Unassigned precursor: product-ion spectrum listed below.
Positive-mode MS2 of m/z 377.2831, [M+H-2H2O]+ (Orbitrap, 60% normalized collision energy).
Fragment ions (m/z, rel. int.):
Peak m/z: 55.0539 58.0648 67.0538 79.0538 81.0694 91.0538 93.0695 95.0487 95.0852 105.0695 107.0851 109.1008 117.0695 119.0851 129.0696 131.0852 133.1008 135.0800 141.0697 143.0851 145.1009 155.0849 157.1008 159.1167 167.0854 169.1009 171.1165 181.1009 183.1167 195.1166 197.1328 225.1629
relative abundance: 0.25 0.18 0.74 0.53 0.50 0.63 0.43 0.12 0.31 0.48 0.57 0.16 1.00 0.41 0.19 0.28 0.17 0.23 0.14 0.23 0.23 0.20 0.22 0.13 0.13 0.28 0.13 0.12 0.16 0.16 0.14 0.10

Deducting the [M+H-2H2O]+ adduct from the precursor gives 377.2831 + 35.0139 = 412.2970 Da.
Candidate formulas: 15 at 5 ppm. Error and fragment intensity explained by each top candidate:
C21H41N4O2P +0.6 ppm, 92%
C20H37FN6O2 +1.8 ppm, 92%
C27H40O3 -1.9 ppm, 98%
C24H41FO4 -4.7 ppm, 85%
Highest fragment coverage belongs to C27H40O3, which deviates by -1.9 ppm and has RDBE 8.
Which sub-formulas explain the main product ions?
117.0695 C9H9+, loss of C18H28O
107.0851 C8H11+, loss of C19H26O
105.0695 C8H9+, loss of C19H28O
91.0538 C7H7+, loss of C20H30O
81.0694 C6H9+, loss of C21H28O
79.0538 C6H7+, loss of C21H30O
67.0538 C5H7+, loss of C22H30O
Putative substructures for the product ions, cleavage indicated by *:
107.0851 *C(C)C=CC(*)C1CC1
105.0695 *C(C)C=CC(*)C1CC1
81.0694 *C=CC(*)C1CC1
79.0538 *C=CC(*)C1CC1
Taken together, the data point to suprasterol of calcipotriol (C27H40O3; CC(C=CC(O)C1CC1)C1CCC2C1(C)CCCC21C2CC3=C(CC(O)CC3O)C21).
